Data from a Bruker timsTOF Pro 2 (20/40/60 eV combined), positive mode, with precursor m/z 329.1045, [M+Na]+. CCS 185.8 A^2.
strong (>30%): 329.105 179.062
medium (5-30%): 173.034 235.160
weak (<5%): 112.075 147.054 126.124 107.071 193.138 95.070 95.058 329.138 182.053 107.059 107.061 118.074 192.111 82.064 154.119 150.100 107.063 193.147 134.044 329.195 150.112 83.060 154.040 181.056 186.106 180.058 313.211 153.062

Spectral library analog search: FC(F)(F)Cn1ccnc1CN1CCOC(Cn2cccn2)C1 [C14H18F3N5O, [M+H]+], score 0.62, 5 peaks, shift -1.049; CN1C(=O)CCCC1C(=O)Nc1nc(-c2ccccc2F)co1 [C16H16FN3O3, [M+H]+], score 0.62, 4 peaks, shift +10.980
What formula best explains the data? C14H18N4O2S
Does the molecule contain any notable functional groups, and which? methoxy, urea, pyridine, thiazole
Connectivity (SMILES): CCc1cnc(CCNC(=O)Nc2ccc(OC)nc2)s1
What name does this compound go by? 3-[2-(5-ethyl-1,3-thiazol-2-yl)ethyl]-1-(6-methoxypyridin-3-yl)urea
